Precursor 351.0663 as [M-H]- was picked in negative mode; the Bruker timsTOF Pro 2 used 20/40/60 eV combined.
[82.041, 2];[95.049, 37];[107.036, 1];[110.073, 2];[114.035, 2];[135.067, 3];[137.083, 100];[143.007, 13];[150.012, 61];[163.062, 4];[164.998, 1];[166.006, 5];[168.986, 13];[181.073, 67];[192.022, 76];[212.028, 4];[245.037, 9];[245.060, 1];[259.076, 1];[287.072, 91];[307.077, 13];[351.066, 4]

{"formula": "C15H14ClFN4O3", "fragments": "192.022 C10H7ClNO-, 181.073 C7H9N4O2-, 137.083 C6H9N4-", "smiles": "Cc1nnc2n1CC(C(=O)O)N(C(=O)Cc1c(F)cccc1Cl)C2"}
